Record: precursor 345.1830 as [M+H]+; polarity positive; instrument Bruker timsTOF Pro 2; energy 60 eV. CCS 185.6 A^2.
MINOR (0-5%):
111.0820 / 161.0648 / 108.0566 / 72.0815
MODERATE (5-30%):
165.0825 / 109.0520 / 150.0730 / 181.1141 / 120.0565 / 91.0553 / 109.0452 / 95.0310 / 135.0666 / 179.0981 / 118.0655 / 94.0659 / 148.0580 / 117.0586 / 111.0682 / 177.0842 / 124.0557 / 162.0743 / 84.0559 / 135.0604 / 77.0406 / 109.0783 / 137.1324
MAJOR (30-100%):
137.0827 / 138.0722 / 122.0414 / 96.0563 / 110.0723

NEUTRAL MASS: 344.1761
FORMULA: C17H21FN6O
GROUPS: amide; secondary amine; aniline nitrogen; benzene ring; piperazine; aryl fluoride
SMILES: Cc1nnc2n1CC(C(=O)N1CCN(c3ccccc3F)CC1)NC2
NAME: 1-(2-fluorophenyl)-4-{3-methyl-5H,6H,7H,8H-[1,2,4]triazolo[4,3-a]pyrazine-6-carbonyl}piperazine
